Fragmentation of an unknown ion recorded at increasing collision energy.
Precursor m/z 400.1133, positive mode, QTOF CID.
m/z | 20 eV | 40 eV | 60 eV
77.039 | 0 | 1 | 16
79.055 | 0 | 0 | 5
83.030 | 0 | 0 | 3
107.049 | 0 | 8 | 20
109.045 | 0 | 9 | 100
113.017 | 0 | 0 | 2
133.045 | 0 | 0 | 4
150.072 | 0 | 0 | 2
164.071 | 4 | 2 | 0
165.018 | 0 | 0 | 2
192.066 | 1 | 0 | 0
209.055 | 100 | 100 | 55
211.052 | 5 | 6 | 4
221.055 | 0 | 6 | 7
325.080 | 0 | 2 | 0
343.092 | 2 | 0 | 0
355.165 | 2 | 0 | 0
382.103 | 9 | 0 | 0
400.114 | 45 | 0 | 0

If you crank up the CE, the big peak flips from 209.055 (C10H10FN2S+) to 109.045 (C7H6F+).
- which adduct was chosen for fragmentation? [M+H]+
- For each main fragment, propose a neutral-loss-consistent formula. 209.055 C10H10FN2S+, 109.045 C7H6F+, 107.049 C7H7O+, 77.039 C6H5+
- Which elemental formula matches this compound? C20H18FN3O3S
- Structure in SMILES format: n1cc(Cc2ccccc2F)sc1NC(=O)CNC(=O)COc1ccccc1
- What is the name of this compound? N-[({5-[(2-fluorophenyl)methyl]-1,3-thiazol-2-yl}carbamoyl)methyl]-2-phenoxyacetamide
